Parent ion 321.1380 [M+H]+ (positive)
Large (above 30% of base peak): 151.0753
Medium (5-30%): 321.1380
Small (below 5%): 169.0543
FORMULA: C15H20N4O2S
SMILES: COc1cc(CN2CCN(c3cnsn3)CC2)cc(OC)c1
NAME: 1-[(3,5-dimethoxyphenyl)methyl]-4-(1,2,5-thiadiazol-3-yl)piperazine
INSTRUMENT: Orbitrap ID-X
COLLISION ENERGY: 30% (normalized)
